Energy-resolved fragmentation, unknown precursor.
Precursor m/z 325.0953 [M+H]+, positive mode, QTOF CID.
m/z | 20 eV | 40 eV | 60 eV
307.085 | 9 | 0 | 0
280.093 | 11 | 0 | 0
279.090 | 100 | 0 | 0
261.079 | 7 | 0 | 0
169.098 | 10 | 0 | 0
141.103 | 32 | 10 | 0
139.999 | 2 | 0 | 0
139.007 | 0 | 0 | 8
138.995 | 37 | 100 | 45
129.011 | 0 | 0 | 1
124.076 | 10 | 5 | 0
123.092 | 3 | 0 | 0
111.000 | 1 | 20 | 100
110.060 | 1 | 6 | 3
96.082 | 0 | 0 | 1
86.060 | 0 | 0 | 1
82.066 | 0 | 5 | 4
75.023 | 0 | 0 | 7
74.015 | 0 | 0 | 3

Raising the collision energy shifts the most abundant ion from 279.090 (C14H16ClN2O2+) to 111.000 (C6H4Cl+).
1. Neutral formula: C15H17ClN2O4
2. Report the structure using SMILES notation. C(=O)(O)C1CCC(C(=O)NC)CN1C(=O)c1ccc(Cl)cc1
